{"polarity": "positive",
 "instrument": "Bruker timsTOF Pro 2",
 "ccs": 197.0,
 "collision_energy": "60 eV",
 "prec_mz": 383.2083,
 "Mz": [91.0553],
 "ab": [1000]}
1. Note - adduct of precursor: [M+H]+
2. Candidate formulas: C20H34Cl2F2 (+1.2 ppm), C21H26N4O3 (+1.4 ppm), C19H23FN8 (-5.1 ppm), C16H24F2N8O (-8.1 ppm); 61 CHNOPSFCl formulas within 10 ppm
3. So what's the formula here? C21H26N4O3
4. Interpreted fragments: 91.0553 C7H7+
5. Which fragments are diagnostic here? 91.0553 = benzyl/tropylium
6. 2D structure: Cc1noc(C)c1C(C)c1nc(C2CN(Cc3ccccc3)C(C)CO2)no1
